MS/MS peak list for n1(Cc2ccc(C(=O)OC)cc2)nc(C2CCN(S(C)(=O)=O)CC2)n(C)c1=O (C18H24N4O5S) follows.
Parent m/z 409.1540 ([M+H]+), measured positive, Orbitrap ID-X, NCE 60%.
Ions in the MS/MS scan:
82.0648/36 = C5H8N+; 118.0409/24; 121.0644/100 = C8H9O+; 123.0912/22; 130.0284/16; 149.0593/74 = C9H9O2+; 162.0581/8 = C6H12NO2S+; 203.0847/10
